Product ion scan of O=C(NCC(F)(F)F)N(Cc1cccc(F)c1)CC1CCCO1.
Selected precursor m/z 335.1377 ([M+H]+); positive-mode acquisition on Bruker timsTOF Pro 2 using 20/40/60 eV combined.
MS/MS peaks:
{"peaks": {"335.1382": [14, "C15H19F4N2O2+"], "236.1086": [14, "C13H15FNO2+"], "210.1295": 25, "109.0451": [100, "C7H6F+"], "83.0296": 7}}
CCS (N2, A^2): 169.8
